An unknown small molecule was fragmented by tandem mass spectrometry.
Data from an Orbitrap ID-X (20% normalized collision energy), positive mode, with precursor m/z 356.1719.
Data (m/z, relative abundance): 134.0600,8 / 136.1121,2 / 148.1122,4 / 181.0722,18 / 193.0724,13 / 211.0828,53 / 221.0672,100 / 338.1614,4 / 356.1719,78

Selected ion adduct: [M+H]+
Composition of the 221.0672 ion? C9H9N4O3+
Which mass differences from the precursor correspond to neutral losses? H2O (water) to 338.1614
Write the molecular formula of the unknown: C18H21N5O3
Identify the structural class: Imidazopyrimidines / Purines and purine derivatives
Groups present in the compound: amide; benzene ring; imidazole; pyrimidine
2D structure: CC(C)c1ccc(NC(=O)Cn2cnc3c2c(=O)n(C)c(=O)n3C)cc1
